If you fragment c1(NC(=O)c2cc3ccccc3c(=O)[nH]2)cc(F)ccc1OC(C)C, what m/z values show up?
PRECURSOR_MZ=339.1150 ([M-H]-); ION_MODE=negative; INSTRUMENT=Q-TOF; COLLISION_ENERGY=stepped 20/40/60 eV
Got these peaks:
# major (30-100%)
144.046 [C9H6NO-], 152.016 [C7H3FNO2-], 296.062 [C16H9FN2O3-], 339.115 [C19H16FN2O3-]
# moderate (5-30%)
115.043 [C8H5N-], 143.038 [C9H5NO-], 160.041 [C9H6NO2-], 279.059 [C16H8FN2O2-]
# minor (0-5%)
251.063 [C15H8FN2O-], 295.053 [C16H8FN2O3-]
Ion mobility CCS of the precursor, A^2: 178.7
